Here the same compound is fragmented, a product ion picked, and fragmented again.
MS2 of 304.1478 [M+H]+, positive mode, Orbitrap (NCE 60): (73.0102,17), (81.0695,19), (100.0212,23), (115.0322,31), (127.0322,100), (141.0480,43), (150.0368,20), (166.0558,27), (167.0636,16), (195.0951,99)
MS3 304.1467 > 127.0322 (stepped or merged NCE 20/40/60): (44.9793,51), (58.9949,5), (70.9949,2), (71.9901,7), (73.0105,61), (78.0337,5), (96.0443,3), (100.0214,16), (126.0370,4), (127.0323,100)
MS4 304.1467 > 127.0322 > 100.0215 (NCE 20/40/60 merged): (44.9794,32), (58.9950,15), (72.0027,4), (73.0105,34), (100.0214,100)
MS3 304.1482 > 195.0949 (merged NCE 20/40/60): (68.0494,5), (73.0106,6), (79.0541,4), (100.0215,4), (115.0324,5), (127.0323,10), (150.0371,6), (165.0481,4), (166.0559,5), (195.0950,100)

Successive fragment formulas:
C16H22N3OS+ -(C11H15NO)-> C5H7N2S+ -(CHN)-> C4H6NS+
C16H22N3OS+ -(C6H7NO)-> C10H15N2S+
Formula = C16H21N3OS
Smiles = Cc1cnc(N2CCC(COc3ncccc3C)CC2)s1
